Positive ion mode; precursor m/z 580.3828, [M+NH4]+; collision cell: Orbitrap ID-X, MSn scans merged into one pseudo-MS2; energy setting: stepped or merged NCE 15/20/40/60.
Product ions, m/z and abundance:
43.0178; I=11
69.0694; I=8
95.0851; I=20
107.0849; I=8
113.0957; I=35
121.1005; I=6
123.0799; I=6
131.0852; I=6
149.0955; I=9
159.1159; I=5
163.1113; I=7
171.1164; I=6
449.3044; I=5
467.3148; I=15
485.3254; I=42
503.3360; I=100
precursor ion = C32H54NO8+
formula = C32H50O8
smiles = CC(=O)OC(C)(C)CCC(=O)C(C)(O)C1C(O)CC2(C)C3CC=C4C(CC(O)C(O)C4(C)C)C3(C)C(=O)CC12C
name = Cucurbitacin IIa
main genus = Hemsleya
